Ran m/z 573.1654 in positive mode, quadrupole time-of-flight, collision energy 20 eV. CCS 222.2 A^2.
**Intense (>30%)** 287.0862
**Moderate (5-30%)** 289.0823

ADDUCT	[2M+H]+
FORMULA	C12H15FN2O3S
FRAGMENTS	287.0862 C12H16FN2O3S+
